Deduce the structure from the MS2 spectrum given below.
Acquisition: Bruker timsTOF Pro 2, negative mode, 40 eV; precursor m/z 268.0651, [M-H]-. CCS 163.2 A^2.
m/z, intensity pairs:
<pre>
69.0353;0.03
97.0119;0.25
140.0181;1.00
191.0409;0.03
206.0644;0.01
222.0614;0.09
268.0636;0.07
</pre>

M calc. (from [M-H]-): 268.0651 + 1.0073 = 269.0724 Da
Of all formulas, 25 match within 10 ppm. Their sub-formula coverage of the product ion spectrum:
C10H9F2N5O2 -0.2 ppm, 100%
C12H15NO4S +0.7 ppm, 100%
C7H10F3N5O3 -4.5 ppm, 100%
C9H13F2NO6 +4.8 ppm, 100%
Explained-intensity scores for C12H15NO4S and C10H9F2N5O2 are indistinguishable; the molecular formula is C12H15NO4S (+0.7 ppm, RDBE 6).
Peak-by-peak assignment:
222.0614 C11H12NO2S-, loss of formic acid (or H2O + CO) (CH2O2)
140.0181 C6H6NOS-, loss of C6H8O3
97.0119 C5H5S-, loss of C7H9NO4
69.0353 C4H5O-, loss of C8H9NO3S
What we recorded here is 4-hydroxy-1-(4-methylthiophene-3-carbonyl)piperidine-4-carboxylic acid, with formula C12H15NO4S and SMILES Cc1cscc1C(=O)N1CCC(O)(C(=O)O)CC1.
